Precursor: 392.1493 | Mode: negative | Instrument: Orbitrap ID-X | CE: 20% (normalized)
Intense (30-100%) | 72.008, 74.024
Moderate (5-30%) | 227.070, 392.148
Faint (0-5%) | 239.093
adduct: [M-H]-
neutral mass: 393.1576
formula: C23H23NO5
rdbe: 13
class: Amino acids, peptides, and analogues
smiles: NC(C(=O)O)C(O)c1ccc(OCc2ccccc2)c(OCc2ccccc2)c1
name: 2-amino-3-[3,4-bis(phenylmethoxy)phenyl]-3-hydroxypropanoic acid
